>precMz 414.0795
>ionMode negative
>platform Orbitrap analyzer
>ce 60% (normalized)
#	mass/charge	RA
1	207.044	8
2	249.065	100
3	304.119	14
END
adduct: [M+Cl]-
formula: C19H17N5O2S
smiles: N#Cc1c(N)nc(SCC(N)=O)c(C#N)c1-c1ccc(OCC2CC2)cc1
name: BAY 60-6583
